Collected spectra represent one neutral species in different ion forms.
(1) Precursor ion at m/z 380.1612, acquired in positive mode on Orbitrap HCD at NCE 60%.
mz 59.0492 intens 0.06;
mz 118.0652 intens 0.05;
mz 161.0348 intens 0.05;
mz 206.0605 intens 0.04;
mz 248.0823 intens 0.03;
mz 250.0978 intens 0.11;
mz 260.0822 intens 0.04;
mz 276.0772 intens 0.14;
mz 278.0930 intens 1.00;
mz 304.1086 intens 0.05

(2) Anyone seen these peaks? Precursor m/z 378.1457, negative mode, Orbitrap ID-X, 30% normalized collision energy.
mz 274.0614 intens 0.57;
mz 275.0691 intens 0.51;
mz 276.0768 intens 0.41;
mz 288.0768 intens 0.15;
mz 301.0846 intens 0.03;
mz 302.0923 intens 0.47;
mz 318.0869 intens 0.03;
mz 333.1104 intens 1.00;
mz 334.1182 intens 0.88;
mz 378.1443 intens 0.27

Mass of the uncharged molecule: 379.1539 from 380.1612 as [M+H]+; 379.1530 from 378.1457 as [M-H]-.
Formula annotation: C21H21N3O4
Fragment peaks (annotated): from the [M+H]+ precursor, 278.0930 C16H12N3O2+; 276.0772 C16H10N3O2+; 250.0978 C15H12N3O+; 118.0652 C8H8N+; 59.0492 C3H7O+
Tentative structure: C#Cc1cccc(Nc2ncnc3cc(OCCOC)c(OCCO)cc23)c1
